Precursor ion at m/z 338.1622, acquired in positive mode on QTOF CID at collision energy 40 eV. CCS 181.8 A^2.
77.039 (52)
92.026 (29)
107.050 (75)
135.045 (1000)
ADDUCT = [M+H]+
CANDIDATE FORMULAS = C15H28FNO2S2 (+1.1 ppm), C18H19N5O2 (+3.1 ppm), C10H20F5N5O2 (+3.6 ppm), C13H20ClN9 (+5.6 ppm), C15H20F5N3 (-8.3 ppm); 35 CHNOPSFCl formulas within 10 ppm
FORMULA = C18H19N5O2
PRECURSOR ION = C18H20N5O2+
GROUPS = amide, methoxy, benzene ring
SMILES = COc1ccc(C(=O)Nc2ccccc2-c2nnnn2C(C)C)cc1
